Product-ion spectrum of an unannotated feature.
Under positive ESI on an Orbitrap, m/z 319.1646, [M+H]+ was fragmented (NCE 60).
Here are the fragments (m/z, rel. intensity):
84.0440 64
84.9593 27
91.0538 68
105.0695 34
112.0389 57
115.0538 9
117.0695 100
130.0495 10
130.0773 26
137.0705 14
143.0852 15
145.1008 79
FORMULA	C17H22N2O4
SMILES	CC(O)(CCc1ccccc1)CNC(=O)CN1C(=O)CCC1=O
